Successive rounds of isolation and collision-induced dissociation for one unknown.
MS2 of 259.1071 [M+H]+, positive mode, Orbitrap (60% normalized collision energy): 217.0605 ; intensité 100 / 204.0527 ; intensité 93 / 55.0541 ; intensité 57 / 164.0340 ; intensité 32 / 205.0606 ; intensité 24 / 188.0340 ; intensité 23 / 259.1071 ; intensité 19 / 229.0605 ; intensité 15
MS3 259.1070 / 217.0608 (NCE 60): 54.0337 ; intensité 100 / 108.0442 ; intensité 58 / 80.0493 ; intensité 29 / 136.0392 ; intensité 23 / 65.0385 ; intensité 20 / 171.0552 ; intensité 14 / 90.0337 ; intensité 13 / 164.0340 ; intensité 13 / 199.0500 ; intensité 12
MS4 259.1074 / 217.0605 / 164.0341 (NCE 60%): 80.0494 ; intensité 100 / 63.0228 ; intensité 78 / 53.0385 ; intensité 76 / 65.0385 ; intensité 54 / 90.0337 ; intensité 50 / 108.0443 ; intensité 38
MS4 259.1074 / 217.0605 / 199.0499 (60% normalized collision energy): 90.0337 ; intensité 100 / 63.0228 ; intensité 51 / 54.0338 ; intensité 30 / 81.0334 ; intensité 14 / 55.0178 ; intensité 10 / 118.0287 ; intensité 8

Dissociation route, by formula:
C14H15N2O3+, minus C3H6 gives C11H9N2O3+, minus C3H3N gives C8H6NO3+
C14H15N2O3+, minus C3H6 gives C11H9N2O3+, minus H2O gives C11H7N2O2+
State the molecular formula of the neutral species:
C14H14N2O3
Any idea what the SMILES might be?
c1(=O)c2ccc(C(=O)O)cc2nc2n1CCCCC2
